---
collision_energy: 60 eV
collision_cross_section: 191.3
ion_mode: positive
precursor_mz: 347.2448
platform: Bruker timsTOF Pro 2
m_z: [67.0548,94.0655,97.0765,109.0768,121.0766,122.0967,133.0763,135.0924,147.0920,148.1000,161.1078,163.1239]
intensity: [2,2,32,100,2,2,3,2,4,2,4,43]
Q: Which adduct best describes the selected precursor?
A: [M+H]+
Q: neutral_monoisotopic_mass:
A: 346.2369
Q: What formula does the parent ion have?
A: C19H31N4O2+
Q: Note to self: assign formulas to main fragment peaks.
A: 163.1239 C10H15N2+; 109.0768 C6H9N2+; 97.0765 C5H9N2+
Q: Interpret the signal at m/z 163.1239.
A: C10H15N2+
Q: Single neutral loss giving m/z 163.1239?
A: C9H16N2O2
Q: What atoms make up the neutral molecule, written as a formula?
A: C19H30N4O2
Q: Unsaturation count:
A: 7
Q: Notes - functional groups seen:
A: amide; tertiary amine; piperazine; pyrazole
Q: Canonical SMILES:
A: Cn1cc(CN2CCN(C(=O)C3CCCO3)CC2)c(C2CCCC2)n1
